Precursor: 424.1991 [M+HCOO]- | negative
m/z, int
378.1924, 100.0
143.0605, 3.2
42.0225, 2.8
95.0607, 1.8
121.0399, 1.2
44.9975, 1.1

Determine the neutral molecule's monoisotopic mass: 379.2008. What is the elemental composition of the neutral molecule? C21H25N5O2. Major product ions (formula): 378.1924 C21H24N5O2-. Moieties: amide, alcohol, benzene ring, imidazole, pyrazole. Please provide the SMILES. Cc1cc(CC(=O)NC2CC(Cn3ccnc3-c3ccccc3)CC2O)n[nH]1. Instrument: Orbitrap ID-X. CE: NCE 20.
